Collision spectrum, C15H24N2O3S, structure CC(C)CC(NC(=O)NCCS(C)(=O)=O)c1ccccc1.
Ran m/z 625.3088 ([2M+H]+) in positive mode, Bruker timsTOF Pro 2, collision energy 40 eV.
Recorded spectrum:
big peaks, 30-100%: 124.0437
mid-size peaks, 5-30%: 105.0705, 147.1154
small peaks, 0-5%: 91.0547, 106.0739, 167.0469
Collision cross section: 247.5
